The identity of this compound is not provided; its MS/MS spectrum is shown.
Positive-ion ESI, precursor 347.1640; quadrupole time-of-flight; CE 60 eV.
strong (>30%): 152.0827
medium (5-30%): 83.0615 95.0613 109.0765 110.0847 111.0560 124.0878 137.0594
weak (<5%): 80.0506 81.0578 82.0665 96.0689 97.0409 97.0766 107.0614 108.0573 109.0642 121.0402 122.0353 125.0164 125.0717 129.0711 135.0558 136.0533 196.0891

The [M+H]+ assignment implies a neutral mass of 347.1640 - 1.0073 = 346.1567 Da.
Mass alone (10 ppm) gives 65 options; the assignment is C18H23ClN4O, error +2.0 ppm, RDBE 9.
Main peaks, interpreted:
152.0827 C7H10N3O+, loss of C11H14ClN
124.0878 C6H10N3+, loss of C12H14ClNO
110.0847 C6H10N2+, loss of C12H14ClN2O
109.0765 C6H9N2+, loss of C12H15ClN2O
83.0615 C4H7N2+, loss of C14H17ClN2O
For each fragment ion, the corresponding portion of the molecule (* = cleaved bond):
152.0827 *C(=O)Nc1c(C)nn(C)c1C
124.0878 *Nc1c(C)nn(C)c1C
110.0847 *c1c(C)nn(C)c1C
109.0765 *c1c(C)nn(C)c1C
Answer: 4-(3-chlorophenyl)-N-(1,3,5-trimethyl-1H-pyrazol-4-yl)piperidine-1-carboxamide; C18H23ClN4O; Cc1nn(C)c(C)c1NC(=O)N1CCC(c2cccc(Cl)c2)CC1
